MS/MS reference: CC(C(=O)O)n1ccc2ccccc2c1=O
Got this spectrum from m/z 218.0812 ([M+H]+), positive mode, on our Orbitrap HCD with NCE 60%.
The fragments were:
(91.0539 2)
(119.0488 2)
(128.0491 100) C9H6N+
(146.0598 58) C9H8NO+
(172.0757 5) C11H10NO+
